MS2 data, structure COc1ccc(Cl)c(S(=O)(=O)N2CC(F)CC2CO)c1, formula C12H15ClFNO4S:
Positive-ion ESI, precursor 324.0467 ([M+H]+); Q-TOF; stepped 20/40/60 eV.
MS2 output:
major (>30%) | 111.001, 125.988, 141.011, 204.973, 306.037
moderate (5-30%) | 77.040, 82.066, 88.057, 97.993, 102.072, 113.016, 159.021, 286.031, 324.048
minor (<5%) | 80.051, 169.017, 188.979, 222.000, 304.041
CCS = 161.3
